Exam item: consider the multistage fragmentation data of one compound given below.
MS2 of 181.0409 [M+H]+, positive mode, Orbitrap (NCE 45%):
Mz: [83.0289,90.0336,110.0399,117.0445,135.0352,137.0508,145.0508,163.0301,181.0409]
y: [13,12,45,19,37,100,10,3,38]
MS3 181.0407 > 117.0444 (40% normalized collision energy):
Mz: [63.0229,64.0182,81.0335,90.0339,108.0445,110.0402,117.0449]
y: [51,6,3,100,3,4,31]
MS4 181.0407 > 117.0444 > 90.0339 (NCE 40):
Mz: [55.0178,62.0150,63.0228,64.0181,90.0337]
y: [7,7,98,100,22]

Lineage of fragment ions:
C8H6FN2O2+ -(CHFO2)-> C7H5N2+ -(CHN)-> C6H4N+
Question: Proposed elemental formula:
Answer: C8H5FN2O2
Question: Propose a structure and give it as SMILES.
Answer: O=C(O)c1cc2nc[nH]c2cc1F
